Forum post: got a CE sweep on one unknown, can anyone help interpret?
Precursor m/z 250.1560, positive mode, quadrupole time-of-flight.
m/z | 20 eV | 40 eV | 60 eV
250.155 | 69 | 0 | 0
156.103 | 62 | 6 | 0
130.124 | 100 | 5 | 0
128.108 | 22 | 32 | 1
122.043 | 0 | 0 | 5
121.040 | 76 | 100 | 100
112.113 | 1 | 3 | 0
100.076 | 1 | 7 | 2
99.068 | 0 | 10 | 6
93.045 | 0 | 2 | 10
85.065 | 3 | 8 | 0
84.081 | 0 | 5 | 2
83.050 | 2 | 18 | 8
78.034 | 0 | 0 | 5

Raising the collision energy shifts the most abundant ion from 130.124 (C7H16NO+) to 121.040 (C6H5N2O+).
Question: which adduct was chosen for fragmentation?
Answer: [M+H]+
Question: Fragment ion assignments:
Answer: 156.103 C8H14NO2+; 130.124 C7H16NO+; 128.108 C7H14NO+; 121.040 C6H5N2O+; 99.068 C5H9NO+; 93.045 C5H5N2+; 83.050 C5H7O+
Question: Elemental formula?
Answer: C13H19N3O2
Question: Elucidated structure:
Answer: CCN(CC1CCCO1)C(=O)Nc1ccncc1
